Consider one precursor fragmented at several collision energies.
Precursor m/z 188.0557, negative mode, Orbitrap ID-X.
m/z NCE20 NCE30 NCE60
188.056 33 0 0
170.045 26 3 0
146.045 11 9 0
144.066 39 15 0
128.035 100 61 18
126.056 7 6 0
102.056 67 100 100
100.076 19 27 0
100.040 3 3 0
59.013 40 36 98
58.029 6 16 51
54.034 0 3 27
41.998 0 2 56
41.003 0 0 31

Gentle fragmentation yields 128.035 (C5H6NO3-) as the main ion, while stronger fragmentation makes 102.056 (C4H8NO2-) the main ion.
How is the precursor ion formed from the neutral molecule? [M-H]-. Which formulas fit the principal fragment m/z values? 170.045 C7H8NO4-, 146.045 C5H8NO4-, 144.066 C6H10NO3-, 128.035 C5H6NO3-, 102.056 C4H8NO2-, 100.076 C5H10NO-, 59.013 C2H3O2-, 58.029 C2H4NO-. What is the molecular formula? C7H11NO5. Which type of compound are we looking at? Organic acids and derivatives > Carboxylic acids and derivatives > Amino acids, peptides, and analogues. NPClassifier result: Amino acids and Peptides / Small peptides / Dipeptides. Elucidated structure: CC(=O)NC(CCC(=O)O)C(=O)O. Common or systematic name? N-Acetyl-L-glutamic acid.
